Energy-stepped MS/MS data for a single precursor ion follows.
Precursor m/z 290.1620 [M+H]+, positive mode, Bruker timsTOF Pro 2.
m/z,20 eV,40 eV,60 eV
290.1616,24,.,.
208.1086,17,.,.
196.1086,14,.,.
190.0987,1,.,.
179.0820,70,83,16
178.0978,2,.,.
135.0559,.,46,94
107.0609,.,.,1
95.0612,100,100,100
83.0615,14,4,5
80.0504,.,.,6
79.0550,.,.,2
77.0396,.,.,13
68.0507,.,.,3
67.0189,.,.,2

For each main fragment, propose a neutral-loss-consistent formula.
208.1086 C10H14N3O2+; 196.1086 C9H14N3O2+; 179.0820 C9H11N2O2+; 135.0559 C7H7N2O+; 95.0612 C5H7N2+; 83.0615 C4H7N2+
What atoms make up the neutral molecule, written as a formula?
C14H19N5O2
Resolved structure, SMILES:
Cc1n[nH]cc1CNC(=O)c1n[nH]c2c1CC(C)OC2C
